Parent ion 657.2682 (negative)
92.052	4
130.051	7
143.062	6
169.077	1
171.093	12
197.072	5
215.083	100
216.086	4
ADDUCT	[2M-H]-
FORMULA	C17H19N3O4
PRECURSOR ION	C34H37N6O8-
GROUPS	carboxylic acid; amide; benzene ring; morpholine; pyrazole
SMILES	O=C(O)C1COCCN1C(=O)CCc1cnn(-c2ccccc2)c1
INSTRUMENT	Bruker timsTOF Pro 2
COLLISION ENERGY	60 eV
CCS	240.0
